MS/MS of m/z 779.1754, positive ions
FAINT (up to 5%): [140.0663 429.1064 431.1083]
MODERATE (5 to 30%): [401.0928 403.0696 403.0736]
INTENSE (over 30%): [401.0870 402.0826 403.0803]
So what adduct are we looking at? [2M+Na]+. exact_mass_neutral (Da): 378.0947. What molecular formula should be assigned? C19H17ClF2N2O2. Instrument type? Bruker timsTOF Pro 2. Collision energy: 40 eV. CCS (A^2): 258.5.
